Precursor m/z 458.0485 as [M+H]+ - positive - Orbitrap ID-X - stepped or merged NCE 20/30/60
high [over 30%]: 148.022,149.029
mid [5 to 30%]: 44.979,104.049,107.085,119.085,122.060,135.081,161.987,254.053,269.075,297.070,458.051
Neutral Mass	457.0419
Formula	C22H17Cl2N3O2S
Name	diflapolin
Smiles	Cc1cc(OCc2nc3ccccc3s2)ccc1NC(=O)Nc1ccc(Cl)c(Cl)c1
